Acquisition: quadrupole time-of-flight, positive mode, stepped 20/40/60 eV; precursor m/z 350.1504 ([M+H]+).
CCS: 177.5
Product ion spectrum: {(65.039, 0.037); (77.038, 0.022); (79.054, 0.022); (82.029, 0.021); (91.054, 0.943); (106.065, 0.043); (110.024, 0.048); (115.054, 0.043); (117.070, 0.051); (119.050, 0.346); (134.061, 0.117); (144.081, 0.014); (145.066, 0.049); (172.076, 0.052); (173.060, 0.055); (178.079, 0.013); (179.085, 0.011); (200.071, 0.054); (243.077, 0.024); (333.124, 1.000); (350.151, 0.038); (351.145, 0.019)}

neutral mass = 349.1426
precursor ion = C20H20N3O3+
fragments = 333.124 C20H17N2O3+, 200.071 C12H10NO2+, 134.061 C8H8NO+, 119.050 C8H7O+, 91.054 C7H7+
neutral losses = H3N (ammonia) to 333.124
diagnostic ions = 91.054 = benzyl/tropylium; 77.038 = phenyl
formula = C20H19N3O3
rdbe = 13
groups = amide; benzene ring
name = N-benzyl-N-[(3-carbamoylphenyl)methyl]-4-methyl-1,3-oxazole-5-carboxamide
smiles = Cc1ncoc1C(=O)N(Cc1ccccc1)Cc1cccc(C(N)=O)c1
